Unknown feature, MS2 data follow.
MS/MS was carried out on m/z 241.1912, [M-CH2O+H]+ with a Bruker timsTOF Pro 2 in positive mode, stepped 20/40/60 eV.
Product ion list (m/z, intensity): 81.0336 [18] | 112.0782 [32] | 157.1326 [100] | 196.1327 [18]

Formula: C14H26N2O3
Smiles: CC1(C)CN(C(=O)CCNC(=O)C(C)(C)C)CCO1
